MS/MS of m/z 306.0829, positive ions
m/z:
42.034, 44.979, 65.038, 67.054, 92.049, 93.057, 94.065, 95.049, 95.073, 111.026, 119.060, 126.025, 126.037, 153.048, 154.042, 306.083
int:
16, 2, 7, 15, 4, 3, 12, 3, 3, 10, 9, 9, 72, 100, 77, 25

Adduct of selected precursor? [M+H]+. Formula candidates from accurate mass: C15H16ClN3S (+0.9 ppm), C12H11N5O5 (-1.3 ppm), C8H7F4N9 (-1.4 ppm), C7H14F3N5O3S (-4.3 ppm); 24 CHNOPSFCl formulas within 5 ppm. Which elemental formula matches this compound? C15H16ClN3S. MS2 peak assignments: 154.042 C8H9ClN+; 153.048 C7H9N2S+; 126.037 C6H8NS+; 126.025 C5H6N2S+; 42.034 C2H4N+. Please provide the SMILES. CC(=NNc1nc2c(s1)CCCC2)c1ccc(Cl)cc1. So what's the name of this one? 4,5,6,7-tetrahydro-1,3-benzothiazol-2(3H)-one [1-(4-chlorophenyl)ethylidene]hydrazone. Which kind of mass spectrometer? Orbitrap ID-X, MSn scans merged into one pseudo-MS2. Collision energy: NCE 20/30/40/60 merged.
